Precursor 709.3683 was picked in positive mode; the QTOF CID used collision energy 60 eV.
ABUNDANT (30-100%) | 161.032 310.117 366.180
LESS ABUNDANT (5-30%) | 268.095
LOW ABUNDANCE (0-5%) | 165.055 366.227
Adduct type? [2M+Na]+. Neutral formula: C19H25N3O3. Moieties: amide, phenol, benzene ring. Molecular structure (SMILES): CC(C)(C)c1noc(CCCC(=O)N2CCc3ccc(O)cc3C2)n1.
